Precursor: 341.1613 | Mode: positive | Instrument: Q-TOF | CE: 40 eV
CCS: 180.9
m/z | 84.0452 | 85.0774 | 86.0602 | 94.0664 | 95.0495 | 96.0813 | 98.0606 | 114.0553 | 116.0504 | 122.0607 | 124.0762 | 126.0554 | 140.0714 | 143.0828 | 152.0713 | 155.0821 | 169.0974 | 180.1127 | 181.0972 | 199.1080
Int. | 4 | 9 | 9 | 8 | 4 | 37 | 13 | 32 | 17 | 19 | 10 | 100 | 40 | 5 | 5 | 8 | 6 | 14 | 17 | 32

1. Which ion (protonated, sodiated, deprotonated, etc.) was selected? [M+H]+
2. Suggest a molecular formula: C18H20N4O3
3. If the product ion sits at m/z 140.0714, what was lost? C11H11N3O
4. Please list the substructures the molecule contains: amide; lactam; nitrile; benzene ring
5. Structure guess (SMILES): CNC(=O)C1CC(=O)N(C2CN(C(=O)Cc3cccc(C#N)c3)C2)C1
